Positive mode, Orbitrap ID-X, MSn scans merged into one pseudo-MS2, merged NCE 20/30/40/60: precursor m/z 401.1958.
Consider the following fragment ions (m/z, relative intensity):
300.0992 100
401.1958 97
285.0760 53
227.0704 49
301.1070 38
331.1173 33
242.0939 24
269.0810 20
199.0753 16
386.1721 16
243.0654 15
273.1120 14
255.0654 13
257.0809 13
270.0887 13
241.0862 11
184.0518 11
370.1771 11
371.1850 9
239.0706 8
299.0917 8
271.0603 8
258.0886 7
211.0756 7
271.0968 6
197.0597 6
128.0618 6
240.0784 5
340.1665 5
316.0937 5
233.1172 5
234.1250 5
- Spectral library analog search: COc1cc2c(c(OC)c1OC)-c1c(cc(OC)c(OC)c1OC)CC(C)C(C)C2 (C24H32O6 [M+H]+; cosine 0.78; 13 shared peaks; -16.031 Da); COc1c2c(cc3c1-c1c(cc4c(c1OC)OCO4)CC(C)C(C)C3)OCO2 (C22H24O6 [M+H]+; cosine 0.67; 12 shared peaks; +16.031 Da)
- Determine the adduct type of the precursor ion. [M+H]+
- What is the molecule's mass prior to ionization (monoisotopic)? 400.1886
- From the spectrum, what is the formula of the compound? C23H28O6
- Chemical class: Tannins / Hydrolyzable tannins
- Report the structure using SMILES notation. COc1cc2c(c(OC)c1OC)-c1c(cc3c(c1OC)OCO3)CC(C)C(C)C2
- Occurrence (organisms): Schisandra chinensis, Schisandra sphenanthera, Schisandra rubriflora and others
